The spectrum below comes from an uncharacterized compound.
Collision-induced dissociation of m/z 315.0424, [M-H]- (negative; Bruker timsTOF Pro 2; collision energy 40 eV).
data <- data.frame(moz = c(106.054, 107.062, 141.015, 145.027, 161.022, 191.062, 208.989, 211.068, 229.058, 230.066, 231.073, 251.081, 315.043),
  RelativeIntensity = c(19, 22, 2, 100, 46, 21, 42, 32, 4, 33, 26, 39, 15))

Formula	C13H11F3N2O2S
Smiles	FC(F)(F)c1ccc(S(=O)(=O)Nc2ccncc2C)cc1
